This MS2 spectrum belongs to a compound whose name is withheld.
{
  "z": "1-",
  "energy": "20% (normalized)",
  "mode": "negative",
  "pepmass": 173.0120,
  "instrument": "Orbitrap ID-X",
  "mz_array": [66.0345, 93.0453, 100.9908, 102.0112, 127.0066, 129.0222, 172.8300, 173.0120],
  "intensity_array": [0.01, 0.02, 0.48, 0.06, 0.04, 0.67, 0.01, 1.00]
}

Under [M-H]-, neutral M equals 173.0120 + 1.0073 = 174.0193 Da.
There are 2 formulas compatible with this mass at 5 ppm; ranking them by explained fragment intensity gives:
C5H7N2O3P -0.9 ppm, 100%
C6H7ClN2O2 -1.9 ppm, 100%
C5H7N2O3P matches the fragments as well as C6H7ClN2O2; still, the formula is C6H7ClN2O2 (-1.9 ppm, RDBE 4).
Reading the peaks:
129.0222 C5H6ClN2-, loss of carbon dioxide (CO2)
127.0066 C5H4ClN2-, loss of formic acid (or H2O + CO) (CH2O2)
100.9908 C3H2ClN2-, loss of C3H4O2
These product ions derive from CC(C(=O)O)n1cc(Cl)cn1, molecular formula C6H7ClN2O2.
